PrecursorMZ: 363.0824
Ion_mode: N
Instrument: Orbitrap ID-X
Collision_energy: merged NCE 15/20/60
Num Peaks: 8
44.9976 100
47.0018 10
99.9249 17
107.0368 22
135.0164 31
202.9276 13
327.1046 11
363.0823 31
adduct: [M+Cl]-
formula: C14H15F3N4O2
fragments: 327.1046 C14H14F3N4O2-, 135.0164 C4H2F3N2-
neutral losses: ClH (hydrogen chloride) to 327.1046
smiles: COc1cccc(NC(=O)NCCn2ccc(C(F)(F)F)n2)c1
